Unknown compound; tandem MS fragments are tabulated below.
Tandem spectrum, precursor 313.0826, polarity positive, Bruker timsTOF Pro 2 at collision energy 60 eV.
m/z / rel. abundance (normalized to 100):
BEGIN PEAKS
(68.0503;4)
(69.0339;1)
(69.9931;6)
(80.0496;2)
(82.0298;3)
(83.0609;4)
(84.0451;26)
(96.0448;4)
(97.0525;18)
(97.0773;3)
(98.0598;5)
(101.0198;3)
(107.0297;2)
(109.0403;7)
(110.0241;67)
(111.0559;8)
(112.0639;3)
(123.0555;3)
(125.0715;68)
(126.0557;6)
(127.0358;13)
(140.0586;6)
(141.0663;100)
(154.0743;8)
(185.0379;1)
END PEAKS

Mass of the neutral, [M+H]+ basis: 313.0826 - 1.0073 = 312.0753 Da
formula_candidates=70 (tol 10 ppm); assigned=C14H14F2N2O2S; error=+2.9 ppm; rdbe=8
Fragment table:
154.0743 C7H10N2O2+, loss of C7H5F2S
141.0663 C6H9N2O2+, loss of C8H6F2S
127.0358 C7H5F2+, loss of C7H10N2O2S
125.0715 C6H9N2O+, loss of C8H6F2OS
110.0241 C5H4NO2+, loss of C9H11F2NS
Annotated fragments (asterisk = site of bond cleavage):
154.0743 *Cc1cc(=O)n(C)c(=O)n1C
141.0663 *c1cc(=O)n(C)c(=O)n1C
127.0358 *Cc1ccc(F)c(F)c1
The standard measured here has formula C14H14F2N2O2S and structure Cn1c(CSCc2ccc(F)c(F)c2)cc(=O)n(C)c1=O.
